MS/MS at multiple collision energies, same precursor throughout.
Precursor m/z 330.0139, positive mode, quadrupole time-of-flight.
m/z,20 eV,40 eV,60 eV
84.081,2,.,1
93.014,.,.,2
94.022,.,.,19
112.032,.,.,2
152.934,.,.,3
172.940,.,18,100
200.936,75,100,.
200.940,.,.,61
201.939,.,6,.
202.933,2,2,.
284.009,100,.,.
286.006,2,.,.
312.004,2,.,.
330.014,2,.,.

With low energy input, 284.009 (C12H12BrFNO+) is the prominent product ion; with high energy input, 172.940 (C6H3BrF+) is.
- Anyone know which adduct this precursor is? [M+H]+
- Can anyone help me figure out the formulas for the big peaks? 284.009 C12H12BrFNO+, 200.936 C7H3BrFO+, 172.940 C6H3BrF+, 94.022 C6H3F+
- Which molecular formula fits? C13H13BrFNO3
- In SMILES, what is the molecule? O=C(NC1(C(=O)O)CCCC1)c1cc(F)ccc1Br
